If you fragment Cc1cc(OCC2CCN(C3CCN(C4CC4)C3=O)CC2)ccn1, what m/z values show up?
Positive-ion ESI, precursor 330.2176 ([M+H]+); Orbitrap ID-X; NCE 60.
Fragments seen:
221.1646 <100> (C13H21N2O+)
215.1179 <30> (C13H15N2O+)
70.0646 <16> (C4H8N+)
96.0803 <16> (C6H10N+)
124.1116 <16> (C8H14N+)
125.1068 <10> (C7H13N2+)
98.0959 <6> (C6H12N+)
153.1017 <6> (C8H13N2O+)
82.0646 <5> (C5H8N+)
187.1227 <4> (C12H15N2+)
97.0881 <4> (C6H11N+)
69.0694 <3> (C5H9+)
84.0803 <2> (C5H10N+)
